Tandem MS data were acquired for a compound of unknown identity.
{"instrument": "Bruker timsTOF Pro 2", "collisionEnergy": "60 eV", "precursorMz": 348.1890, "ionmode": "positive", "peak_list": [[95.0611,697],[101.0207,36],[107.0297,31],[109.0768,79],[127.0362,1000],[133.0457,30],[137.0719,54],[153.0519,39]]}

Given [M+H]+, one obtains M = 348.1890 - 1.0073 = 347.1817 Da.
Formula: C19H23F2N3O, +2.3 ppm, RDBE 9 (one of 36 candidates at 10 ppm).
Candidate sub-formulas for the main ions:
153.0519 C9H7F2+, loss of C10H17N3O
137.0719 C7H9N2O+, loss of C12H15F2N
127.0362 C7H5F2+, loss of C12H19N3O
107.0297 C7H4F+, loss of C12H20FN3O
Rough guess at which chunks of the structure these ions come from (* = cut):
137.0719 *C(=O)CCc1ccnn1C
This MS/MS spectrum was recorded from Cn1nccc1CCC(=O)NC1(c2ccc(F)cc2F)CCCCC1, which has the formula C19H23F2N3O.
